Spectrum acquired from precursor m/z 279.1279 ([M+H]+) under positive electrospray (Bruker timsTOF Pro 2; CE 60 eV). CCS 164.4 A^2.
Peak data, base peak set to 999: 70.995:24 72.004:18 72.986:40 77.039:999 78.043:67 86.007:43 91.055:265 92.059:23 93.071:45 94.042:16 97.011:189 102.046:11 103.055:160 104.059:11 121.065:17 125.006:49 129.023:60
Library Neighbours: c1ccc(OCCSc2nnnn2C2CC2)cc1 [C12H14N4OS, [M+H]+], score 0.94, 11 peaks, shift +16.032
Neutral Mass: 278.1201
Formula: C13H18N4OS
Fragments: 129.023 C3H5N4S+, 103.055 C8H7+, 93.071 C7H9+, 91.055 C7H7+, 77.039 C6H5+
Diagnostic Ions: 77.039 = phenyl
Smiles: CC(C)Cn1nnnc1SCCOc1ccccc1
